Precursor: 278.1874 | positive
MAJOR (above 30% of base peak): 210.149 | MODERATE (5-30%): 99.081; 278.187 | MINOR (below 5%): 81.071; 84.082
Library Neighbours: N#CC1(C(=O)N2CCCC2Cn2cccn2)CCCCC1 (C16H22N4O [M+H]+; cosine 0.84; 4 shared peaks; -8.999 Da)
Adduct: [M+H]+
Neutral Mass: 277.1790
Candidate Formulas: C12H24FN3O3 (-0.2 ppm), C13H28NO3P (-2.0 ppm), C15H23N3O2 (+4.0 ppm), C12H27N3O2S (-8.2 ppm), C8H20FN9O (+9.5 ppm); 9 CHNOPSFCl formulas within 10 ppm
Formula: C15H23N3O2
Fragments: 210.149 C12H20NO2+; 99.081 C6H11O+
Groups: amide; pyrrolidine; pyrazole
Smiles: CC1(C(=O)N2CCCC2Cn2cccn2)CCOCC1
Instrument: Bruker timsTOF Pro 2
Collision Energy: 20 eV
